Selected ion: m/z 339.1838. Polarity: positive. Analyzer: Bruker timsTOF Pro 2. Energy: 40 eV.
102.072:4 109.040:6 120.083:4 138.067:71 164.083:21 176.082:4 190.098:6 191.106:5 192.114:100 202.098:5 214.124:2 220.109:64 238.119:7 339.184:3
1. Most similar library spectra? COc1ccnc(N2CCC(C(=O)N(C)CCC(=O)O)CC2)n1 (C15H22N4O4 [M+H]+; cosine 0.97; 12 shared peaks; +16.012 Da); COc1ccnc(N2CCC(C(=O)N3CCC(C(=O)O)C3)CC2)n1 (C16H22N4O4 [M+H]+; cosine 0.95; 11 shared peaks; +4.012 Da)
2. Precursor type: [M+H]+
3. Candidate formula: C16H23FN4O3
4. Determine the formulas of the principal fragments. 190.098 C10H12N3O+, 120.083 C5H11FNO+, 102.072 C5H9FN+
5. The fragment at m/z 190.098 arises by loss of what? C6H12FNO2
6. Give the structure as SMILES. COc1ccnc(N2CCC(C(=O)N3CC(F)CC3CO)CC2)n1
